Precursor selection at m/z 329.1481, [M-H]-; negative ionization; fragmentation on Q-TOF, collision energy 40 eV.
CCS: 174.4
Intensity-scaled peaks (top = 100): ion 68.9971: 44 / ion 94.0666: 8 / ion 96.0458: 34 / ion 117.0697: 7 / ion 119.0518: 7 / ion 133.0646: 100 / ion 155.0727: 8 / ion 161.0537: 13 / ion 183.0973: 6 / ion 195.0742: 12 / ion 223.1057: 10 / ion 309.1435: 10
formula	C16H21F3N2O2
smiles	CC1COC(c2ccccc2)C(C)N1CC(=O)NCC(F)(F)F
